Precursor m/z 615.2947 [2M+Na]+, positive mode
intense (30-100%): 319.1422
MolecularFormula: C18H20N2O2. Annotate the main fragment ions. 319.1422 C18H20N2NaO2+. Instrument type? Bruker timsTOF Pro 2. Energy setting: 20 eV. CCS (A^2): 246.6.
